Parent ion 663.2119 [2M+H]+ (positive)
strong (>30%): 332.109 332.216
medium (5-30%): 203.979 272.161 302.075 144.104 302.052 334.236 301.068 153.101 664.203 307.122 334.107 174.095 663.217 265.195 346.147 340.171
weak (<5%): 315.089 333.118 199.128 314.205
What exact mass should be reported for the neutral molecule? 331.1024. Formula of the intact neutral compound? C13H21N3O3S2. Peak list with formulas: 332.109 C13H22N3O3S2+; 301.068 C12H17N2O3S2+; 203.979 C6H6NO3S2+; 153.101 C8H13N2O+. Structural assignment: CNCC1CCN(C(=O)c2cc(S(N)(=O)=O)c(C)s2)CC1. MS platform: Bruker timsTOF Pro 2. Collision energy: 20/40/60 eV combined. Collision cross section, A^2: 238.1.
